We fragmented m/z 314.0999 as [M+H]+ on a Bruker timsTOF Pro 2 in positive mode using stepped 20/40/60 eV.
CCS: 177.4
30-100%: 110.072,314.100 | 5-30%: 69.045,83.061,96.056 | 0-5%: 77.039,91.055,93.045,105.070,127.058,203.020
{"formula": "C13H19N3O2S2", "smiles": "CN(c1cnn(C)c1)S(=O)(=O)c1ccc(C(C)(C)C)s1", "name": "5-tert-butyl-N-methyl-N-(1-methyl-1H-pyrazol-4-yl)thiophene-2-sulfonamide"}
